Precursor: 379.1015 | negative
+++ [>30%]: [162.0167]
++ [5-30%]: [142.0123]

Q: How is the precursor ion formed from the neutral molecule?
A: [M-H]-
Q: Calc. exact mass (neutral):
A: 380.1096
Q: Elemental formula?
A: C17H15F3N4O3
Q: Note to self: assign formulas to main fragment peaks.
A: 162.0167 C6H3F3NO-
Q: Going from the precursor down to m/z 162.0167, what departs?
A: C11H11N3O2
Q: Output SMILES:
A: NC(=O)c1ccc(C(=O)N2CCC(Oc3ccc(C(F)(F)F)cn3)C2)nc1
Q: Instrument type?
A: Bruker timsTOF Pro 2
Q: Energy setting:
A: 60 eV
Q: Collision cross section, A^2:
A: 198.9
